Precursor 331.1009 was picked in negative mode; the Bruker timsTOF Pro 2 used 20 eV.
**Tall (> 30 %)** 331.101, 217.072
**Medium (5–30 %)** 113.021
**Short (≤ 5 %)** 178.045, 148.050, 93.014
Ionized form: [M-H]-. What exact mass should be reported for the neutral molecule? 332.1085. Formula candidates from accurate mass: C16H14F2N4O2 (-0.9 ppm), C8H16ClF3N8O (-1.8 ppm), C19H16N4S (-4.2 ppm), C12H10F2N10 (+7.2 ppm); 76 CHNOPSFCl formulas within 10 ppm. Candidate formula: C16H14F2N4O2. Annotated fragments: 217.072 C10H9N4O2-, 113.021 C6H3F2-. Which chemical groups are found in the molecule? amide; lactam; benzene ring; pyridine; piperazine; aryl fluoride. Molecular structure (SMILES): O=C1CN(c2ccc(NC(=O)c3cc(F)ccc3F)cn2)CCN1. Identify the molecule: 2,5-difluoro-N-[6-(3-oxopiperazin-1-yl)pyridin-3-yl]benzamide.
